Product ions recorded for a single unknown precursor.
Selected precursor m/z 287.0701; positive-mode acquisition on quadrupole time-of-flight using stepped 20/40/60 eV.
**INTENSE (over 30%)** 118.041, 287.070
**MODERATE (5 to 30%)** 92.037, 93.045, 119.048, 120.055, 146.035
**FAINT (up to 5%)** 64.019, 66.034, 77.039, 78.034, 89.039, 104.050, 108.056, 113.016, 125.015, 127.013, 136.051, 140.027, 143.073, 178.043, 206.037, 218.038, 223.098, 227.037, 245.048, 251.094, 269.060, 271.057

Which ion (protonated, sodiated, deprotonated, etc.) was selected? [M+H]+
Deduce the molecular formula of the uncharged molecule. C14H11ClN4O
Can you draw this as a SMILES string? c1cc(C(=O)Nc2ccc(C)c(Cl)c2)cn2cnnc12
